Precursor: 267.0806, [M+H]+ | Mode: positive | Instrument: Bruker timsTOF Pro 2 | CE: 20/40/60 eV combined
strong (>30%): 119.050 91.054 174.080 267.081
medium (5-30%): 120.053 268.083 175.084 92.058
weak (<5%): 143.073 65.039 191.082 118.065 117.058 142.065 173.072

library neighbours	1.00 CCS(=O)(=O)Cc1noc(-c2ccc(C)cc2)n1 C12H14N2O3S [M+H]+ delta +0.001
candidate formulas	C12H14N2O3S (+3.0 ppm), C10H16FO5P (+5.2 ppm), C11H17Cl2FN2 (-7.4 ppm), C13H15O4P (+9.5 ppm); 33 CHNOPSFCl formulas within 10 ppm
formula	C12H14N2O3S
fragments	174.080 C10H10N2O+; 91.054 C7H7+
smiles	CCS(=O)(=O)Cc1noc(-c2cccc(C)c2)n1
